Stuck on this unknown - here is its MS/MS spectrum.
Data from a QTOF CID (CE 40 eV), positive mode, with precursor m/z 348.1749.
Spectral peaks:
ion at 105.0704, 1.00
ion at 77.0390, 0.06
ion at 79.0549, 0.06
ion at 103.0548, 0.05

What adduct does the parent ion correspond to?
[M+H]+
From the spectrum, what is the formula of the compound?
C18H25N3O2S
Groups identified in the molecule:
sulfonamide; benzene ring; pyrazole
Molecular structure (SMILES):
CCN(C1CC1)S(=O)(=O)c1c(C)nn(Cc2cccc(C)c2)c1C
